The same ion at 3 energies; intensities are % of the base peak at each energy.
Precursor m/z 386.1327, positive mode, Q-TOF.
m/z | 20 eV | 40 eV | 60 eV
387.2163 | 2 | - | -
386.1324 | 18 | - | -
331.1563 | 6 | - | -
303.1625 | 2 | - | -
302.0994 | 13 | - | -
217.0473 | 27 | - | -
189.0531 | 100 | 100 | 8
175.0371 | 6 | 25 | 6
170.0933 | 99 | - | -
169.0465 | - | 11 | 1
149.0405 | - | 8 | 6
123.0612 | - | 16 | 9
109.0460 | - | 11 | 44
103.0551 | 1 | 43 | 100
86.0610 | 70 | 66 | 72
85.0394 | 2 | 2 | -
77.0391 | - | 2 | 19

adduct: [M+H]+
fragments: 302.0994 C14H15F3NO3+; 217.0473 C10H8F3O2+; 189.0531 C9H8F3O+; 175.0371 C8H6F3O+; 86.0610 C4H8NO+; 77.0391 C6H5+
formula: C17H18F3N3O4
smiles: Cc1noc(C2COCCN2C(=O)CCc2ccccc2OC(F)(F)F)n1
name: 1-[3-(3-methyl-1,2,4-oxadiazol-5-yl)morpholin-4-yl]-3-[2-(trifluoromethoxy)phenyl]propan-1-one
